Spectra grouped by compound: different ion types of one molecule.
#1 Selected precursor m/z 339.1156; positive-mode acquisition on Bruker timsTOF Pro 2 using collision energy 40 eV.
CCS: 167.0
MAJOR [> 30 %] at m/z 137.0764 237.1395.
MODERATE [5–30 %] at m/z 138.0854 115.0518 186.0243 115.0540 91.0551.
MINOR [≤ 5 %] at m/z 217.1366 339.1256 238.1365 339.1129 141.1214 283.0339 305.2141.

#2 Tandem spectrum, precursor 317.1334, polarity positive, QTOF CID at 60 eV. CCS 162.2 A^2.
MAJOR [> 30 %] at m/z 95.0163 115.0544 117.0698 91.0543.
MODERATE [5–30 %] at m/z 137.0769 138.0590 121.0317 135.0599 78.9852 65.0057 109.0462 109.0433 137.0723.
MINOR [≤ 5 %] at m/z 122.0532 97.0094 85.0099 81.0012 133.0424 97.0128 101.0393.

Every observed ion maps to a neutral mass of 316.1264 from 339.1156 as [M+Na]+, 316.1261 from 317.1334 as [M+H]+.
Formula	C14H21FN2O3S
Fragments	from the [M+H]+ precursor, 137.0769 C9H10F+; 117.0698 C9H9+; 115.0544 C9H7+; 95.0163 C2H7O2S+; 91.0543 C7H7+
Smiles	Cc1cc(F)ccc1CCNC(=O)NC(C)CS(C)(=O)=O
Name	1-[2-(4-fluoro-2-methylphenyl)ethyl]-3-(1-methanesulfonylpropan-2-yl)urea
